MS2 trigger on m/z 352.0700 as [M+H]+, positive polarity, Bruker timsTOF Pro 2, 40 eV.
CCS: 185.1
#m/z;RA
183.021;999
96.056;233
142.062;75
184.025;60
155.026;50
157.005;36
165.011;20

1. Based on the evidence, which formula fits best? C15H14ClN3O5
2. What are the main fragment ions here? 183.021 C9H8ClO2+; 157.005 C7H6ClO2+; 155.026 C8H8ClO+; 142.062 C5H8N3O2+; 96.056 C4H6N3+
3. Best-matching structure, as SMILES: O=C(O)Cn1ccc(NC(=O)Cc2cc(Cl)c3c(c2)OCCO3)n1
